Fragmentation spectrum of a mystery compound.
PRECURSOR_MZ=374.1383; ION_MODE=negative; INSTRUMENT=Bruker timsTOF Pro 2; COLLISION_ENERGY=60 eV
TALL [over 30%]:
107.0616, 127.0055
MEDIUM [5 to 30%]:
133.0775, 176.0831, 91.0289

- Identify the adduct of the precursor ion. [M-H]-
- From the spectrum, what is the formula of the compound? C18H22ClN5O2
- Deduced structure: CC1Cc2c(C(=O)N3CCN(c4ccc(Cl)cn4)CC3)n[nH]c2C(C)O1
- Exam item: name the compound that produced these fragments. rac-1-(5-chloropyridin-2-yl)-4-[(5R,7S)-5,7-dimethyl-1H,4H,5H,7H-pyrano[3,4-c]pyrazole-3-carbonyl]piperazine
